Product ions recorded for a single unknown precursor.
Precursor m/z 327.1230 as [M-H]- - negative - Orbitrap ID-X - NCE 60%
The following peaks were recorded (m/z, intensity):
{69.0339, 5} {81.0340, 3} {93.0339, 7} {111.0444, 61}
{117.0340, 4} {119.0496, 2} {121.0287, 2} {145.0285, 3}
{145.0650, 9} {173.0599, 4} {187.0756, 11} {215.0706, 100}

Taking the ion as [M-H]-, the neutral mass is 327.1230 + 1.0073 = 328.1303 Da.
Even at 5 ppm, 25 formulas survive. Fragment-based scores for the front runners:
C13H21N4O4P +0.7 ppm, 100%
C17H22F2O2S -1.8 ppm, 100%
C19H20O5 -2.4 ppm, 100%
Candidate C19H20O5 preferred (-2.4 ppm, RDBE 10); candidates such as C13H21N4O4P achieve the same coverage only with more heteroatom kinds.
Assigned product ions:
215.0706 C13H11O3-, loss of C6H8O2
187.0756 C12H11O2-, loss of C7H8O3
173.0599 C11H9O2-, loss of C8H10O3
145.0650 C10H9O-, loss of C9H10O4
117.0340 C8H5O-, loss of C11H14O4
111.0444 C6H7O2-, loss of C13H12O3
93.0339 C6H5O-, loss of C13H14O4
69.0339 C4H5O-, loss of C15H14O4
What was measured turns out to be O=C1CCCC(O)=C1C(C1=C(O)CCCC1=O)c1ccc(O)cc1, i.e. C19H20O5.
